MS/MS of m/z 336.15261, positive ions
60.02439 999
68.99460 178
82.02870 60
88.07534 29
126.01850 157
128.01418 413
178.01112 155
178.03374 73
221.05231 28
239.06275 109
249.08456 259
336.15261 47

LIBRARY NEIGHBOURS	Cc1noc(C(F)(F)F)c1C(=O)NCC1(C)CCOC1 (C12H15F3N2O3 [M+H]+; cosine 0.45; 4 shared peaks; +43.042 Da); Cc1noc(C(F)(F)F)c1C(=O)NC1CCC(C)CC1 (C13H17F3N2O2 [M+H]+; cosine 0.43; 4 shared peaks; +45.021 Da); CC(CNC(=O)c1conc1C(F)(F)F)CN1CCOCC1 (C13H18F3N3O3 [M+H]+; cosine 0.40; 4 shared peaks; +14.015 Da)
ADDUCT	[M+H]+
CANDIDATE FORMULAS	C14H20F3N3O3 (-1.0 ppm), C15H24F2NO3P (-2.5 ppm), C16H24ClF2NO2 (-3.1 ppm), C14H23ClF5N (+4.2 ppm); 21 CHNOPSFCl formulas within 5 ppm
FORMULA	C14H20F3N3O3
NEUTRAL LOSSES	C4H9NO (morpholine) to 249.08456
NAME	3-methyl-N-[2-methyl-2-(morpholin-4-yl)propyl]-5-(trifluoromethyl)-1,2-oxazole-4-carboxamide
SMILES	FC(F)(F)c1onc(C)c1C(=O)NCC(C)(C)N1CCOCC1
INSTRUMENT	Orbitrap ID-X, MSn scans merged into one pseudo-MS2
COLLISION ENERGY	NCE 20/30/40/60 merged
